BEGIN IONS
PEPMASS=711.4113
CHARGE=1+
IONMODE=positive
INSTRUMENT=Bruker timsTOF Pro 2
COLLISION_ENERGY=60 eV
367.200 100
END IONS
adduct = [2M+Na]+
formula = C20H28N2O3
fragments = 367.200 C20H28N2NaO3+
